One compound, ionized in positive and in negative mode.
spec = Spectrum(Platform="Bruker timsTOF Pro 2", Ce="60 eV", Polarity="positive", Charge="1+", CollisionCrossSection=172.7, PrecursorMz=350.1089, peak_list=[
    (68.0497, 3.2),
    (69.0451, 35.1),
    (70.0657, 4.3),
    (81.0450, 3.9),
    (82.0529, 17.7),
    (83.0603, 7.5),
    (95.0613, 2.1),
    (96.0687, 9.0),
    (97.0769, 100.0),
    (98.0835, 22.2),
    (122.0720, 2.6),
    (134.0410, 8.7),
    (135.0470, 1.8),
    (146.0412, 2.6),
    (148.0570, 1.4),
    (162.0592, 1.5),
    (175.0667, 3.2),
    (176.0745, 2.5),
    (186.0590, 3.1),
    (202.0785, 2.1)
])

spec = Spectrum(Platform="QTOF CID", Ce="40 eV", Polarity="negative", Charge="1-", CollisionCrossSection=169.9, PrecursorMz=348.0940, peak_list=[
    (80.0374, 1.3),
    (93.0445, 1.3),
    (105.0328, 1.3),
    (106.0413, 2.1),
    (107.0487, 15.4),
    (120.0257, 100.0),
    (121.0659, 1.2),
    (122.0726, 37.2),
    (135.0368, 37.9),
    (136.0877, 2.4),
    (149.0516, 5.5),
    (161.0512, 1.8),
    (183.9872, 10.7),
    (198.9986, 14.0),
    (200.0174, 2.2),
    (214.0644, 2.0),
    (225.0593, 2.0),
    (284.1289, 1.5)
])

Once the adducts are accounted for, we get 349.1016 from 350.1089 as [M+H]+; 349.1013 from 348.0940 as [M-H]-.
Question: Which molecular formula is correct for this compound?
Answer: C15H16FN5O2S
Question: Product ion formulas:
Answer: from the [M-H]- precursor, 198.9986 C7H4FN2O2S-, 183.9872 C7H3FNO2S-, 122.0726 C6H8N3-, 120.0257 C7H3FN-
Question: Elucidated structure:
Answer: CN1CCN(S(=O)(=O)c2ccc(F)cc2C#N)CC1c1ncc[nH]1
